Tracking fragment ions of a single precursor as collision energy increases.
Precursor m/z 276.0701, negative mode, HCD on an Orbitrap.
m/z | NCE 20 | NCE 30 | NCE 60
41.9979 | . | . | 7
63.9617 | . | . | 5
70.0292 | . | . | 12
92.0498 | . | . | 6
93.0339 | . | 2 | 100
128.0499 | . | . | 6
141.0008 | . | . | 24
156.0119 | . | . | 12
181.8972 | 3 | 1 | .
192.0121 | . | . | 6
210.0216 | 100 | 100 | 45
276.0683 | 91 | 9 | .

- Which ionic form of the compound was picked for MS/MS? [M-H]-
- Annotate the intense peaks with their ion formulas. 156.0119 C6H6NO2S-; 141.0008 C6H5O2S-; 93.0339 C6H5O-; 70.0292 C3H4NO-
- Predicted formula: C14H15NO3S
- Which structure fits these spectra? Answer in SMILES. O=C(NS(=O)(=O)c1ccccc1)C1CC2C=CC1C2
